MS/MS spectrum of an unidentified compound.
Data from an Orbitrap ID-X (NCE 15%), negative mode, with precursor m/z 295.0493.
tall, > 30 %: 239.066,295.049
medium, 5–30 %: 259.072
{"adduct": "[M+Cl]-", "precursor_ion": "C10H13ClFN2O5-", "neutral_losses": "ClH (hydrogen chloride) to 259.072", "formula": "C10H13FN2O5", "smiles": "CC1(F)C(O)C(CO)OC1n1ccc(=O)[nH]c1=O"}
